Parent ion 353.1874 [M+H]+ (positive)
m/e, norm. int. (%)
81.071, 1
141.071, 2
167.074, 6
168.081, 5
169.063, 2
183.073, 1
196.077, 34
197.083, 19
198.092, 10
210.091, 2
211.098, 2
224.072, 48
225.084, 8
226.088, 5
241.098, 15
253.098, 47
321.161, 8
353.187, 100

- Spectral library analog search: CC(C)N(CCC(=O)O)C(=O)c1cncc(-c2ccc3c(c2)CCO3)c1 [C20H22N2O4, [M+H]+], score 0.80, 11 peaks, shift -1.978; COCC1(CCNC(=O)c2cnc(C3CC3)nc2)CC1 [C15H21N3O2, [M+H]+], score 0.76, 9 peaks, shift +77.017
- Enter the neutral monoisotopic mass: 352.1787
- Formulas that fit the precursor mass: C15H30Cl2N4O (+1.3 ppm), C21H24N2O3 (+4.1 ppm), C18H28N2O3S (-5.5 ppm), C17H28F3O2P (+6.3 ppm); 45 CHNOPSFCl formulas within 10 ppm
- Which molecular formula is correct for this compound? C21H24N2O3
- Structural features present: amide, methoxy, benzene ring, pyridine
- What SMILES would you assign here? n1cc(C(=O)NCCC2(OC)CCC2)cc(-c2ccc3c(c2)CCO3)c1
- Known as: 5-(2,3-dihydro-1-benzofuran-5-yl)-N-[2-(1-methoxycyclobutyl)ethyl]pyridine-3-carboxamide
- Instrument: Bruker timsTOF Pro 2
- Energy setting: stepped 20/40/60 eV
